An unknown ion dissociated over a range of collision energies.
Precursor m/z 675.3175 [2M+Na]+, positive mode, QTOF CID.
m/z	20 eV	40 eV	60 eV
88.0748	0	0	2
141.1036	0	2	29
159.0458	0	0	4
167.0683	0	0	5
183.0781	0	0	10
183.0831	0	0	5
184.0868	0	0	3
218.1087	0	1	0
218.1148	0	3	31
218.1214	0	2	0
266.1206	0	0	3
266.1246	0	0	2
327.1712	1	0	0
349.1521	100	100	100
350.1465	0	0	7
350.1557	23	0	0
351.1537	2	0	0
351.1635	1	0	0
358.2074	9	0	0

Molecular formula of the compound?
C19H22N2O3
Resolved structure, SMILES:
C1CNCC(CC(=O)NCc2ccccc2Oc2ccccc2)O1
